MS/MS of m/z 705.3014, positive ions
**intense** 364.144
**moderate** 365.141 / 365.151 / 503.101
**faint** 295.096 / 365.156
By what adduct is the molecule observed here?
[2M+Na]+
Give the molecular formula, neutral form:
C19H23N3OS
Which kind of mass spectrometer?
Bruker timsTOF Pro 2
Energy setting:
20 eV
